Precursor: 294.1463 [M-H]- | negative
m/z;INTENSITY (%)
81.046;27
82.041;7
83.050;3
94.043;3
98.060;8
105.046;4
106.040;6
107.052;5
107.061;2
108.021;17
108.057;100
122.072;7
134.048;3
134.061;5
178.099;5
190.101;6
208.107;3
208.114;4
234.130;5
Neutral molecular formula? C14H21N3O4
Best-matching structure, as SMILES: CC1CC(C(=O)Nc2cnn(C(C)(C)C(=O)O)c2)CCO1
Instrument: Bruker timsTOF Pro 2
Which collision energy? 60 eV
CCS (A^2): 173.2
